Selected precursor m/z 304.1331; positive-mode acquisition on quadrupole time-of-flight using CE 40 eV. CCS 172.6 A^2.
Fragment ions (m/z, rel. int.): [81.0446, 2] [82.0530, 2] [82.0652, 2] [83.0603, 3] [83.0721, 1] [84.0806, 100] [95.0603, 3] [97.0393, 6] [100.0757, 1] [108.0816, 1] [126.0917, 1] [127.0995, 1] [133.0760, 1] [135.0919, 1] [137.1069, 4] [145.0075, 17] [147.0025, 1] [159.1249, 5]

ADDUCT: [M+H]+
NEUTRAL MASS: 303.1253
FORMULA: C12H21N3O4S
GROUPS: methoxy; sulfonamide; morpholine; pyrazole
SMILES: COCC1CN(S(=O)(=O)c2ccnn2C)CC(C)(C)O1
NAME: 6-(methoxymethyl)-2,2-dimethyl-4-[(1-methyl-1H-pyrazol-5-yl)sulfonyl]morpholine
